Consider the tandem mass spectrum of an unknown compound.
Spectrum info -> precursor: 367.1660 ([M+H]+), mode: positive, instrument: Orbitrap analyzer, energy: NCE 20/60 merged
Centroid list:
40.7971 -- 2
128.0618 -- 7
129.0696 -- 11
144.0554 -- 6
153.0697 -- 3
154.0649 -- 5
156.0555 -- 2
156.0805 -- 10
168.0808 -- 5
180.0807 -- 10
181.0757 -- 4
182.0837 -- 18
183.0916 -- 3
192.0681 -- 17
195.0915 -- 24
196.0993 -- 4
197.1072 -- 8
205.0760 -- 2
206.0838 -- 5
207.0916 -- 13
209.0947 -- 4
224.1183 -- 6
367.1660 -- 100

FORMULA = C22H18N6
GROUPS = aniline nitrogen; nitrile; benzene ring; pyrimidine
SMILES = c1(C)cc(C=CC#N)cc(C)c1Nc1ccnc(Nc2ccc(C#N)cc2)n1
NAME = Rilpivirine
